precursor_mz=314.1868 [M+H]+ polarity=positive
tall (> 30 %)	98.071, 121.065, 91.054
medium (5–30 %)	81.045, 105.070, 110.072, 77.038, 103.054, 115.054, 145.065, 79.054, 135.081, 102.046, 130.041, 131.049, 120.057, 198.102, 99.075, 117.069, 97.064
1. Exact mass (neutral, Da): 313.1790
2. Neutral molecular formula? C18H23N3O2
3. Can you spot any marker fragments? 91.054 = benzyl/tropylium, 77.038 = phenyl
4. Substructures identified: amide, methoxy, benzene ring, pyrazole
5. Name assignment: N-[1-(cyclopropylmethyl)-4-methyl-1H-pyrazol-5-yl]-3-(3-methoxyphenyl)propanamide
6. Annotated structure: COc1cccc(CCC(=O)Nc2c(C)cnn2CC2CC2)c1
7. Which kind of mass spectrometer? Bruker timsTOF Pro 2
8. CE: 60 eV
9. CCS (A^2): 174.8
